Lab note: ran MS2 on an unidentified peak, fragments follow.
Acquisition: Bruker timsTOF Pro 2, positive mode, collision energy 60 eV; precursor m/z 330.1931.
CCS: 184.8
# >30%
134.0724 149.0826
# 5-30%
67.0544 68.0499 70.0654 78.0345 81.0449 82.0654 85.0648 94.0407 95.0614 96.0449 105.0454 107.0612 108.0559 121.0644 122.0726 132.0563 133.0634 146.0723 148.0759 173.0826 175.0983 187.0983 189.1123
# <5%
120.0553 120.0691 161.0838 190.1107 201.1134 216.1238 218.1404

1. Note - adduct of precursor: [M+H]+
2. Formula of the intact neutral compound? C17H23N5O2
3. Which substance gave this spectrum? N-{2-methylimidazo[1,2-b]pyridazin-6-yl}-1-(oxane-3-carbonyl)pyrrolidin-3-amine
4. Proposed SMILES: O=C(C1CCCOC1)N1CCC(Nc2ccc3nc(C)cn3n2)C1
